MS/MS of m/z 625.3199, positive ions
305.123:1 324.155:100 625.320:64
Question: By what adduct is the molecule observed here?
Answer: [2M+Na]+
Question: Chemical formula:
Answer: C14H19N7O
Question: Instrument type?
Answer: Bruker timsTOF Pro 2
Question: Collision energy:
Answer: 20 eV
Question: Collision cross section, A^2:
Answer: 241.8
